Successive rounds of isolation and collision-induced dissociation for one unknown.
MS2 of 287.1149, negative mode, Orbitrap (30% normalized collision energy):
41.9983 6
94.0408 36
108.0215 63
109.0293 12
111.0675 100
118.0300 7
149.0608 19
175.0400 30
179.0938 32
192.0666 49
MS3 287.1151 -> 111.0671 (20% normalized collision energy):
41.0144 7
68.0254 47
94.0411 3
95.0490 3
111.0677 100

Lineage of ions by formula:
C14H15N4O3- -(C10H8O3)-> C4H7N4-
What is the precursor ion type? [M-H]-. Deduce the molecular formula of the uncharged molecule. C14H16N4O3. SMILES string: CC(NC(=O)C1Oc2ccccc2OC1C)c1ncn[nH]1.
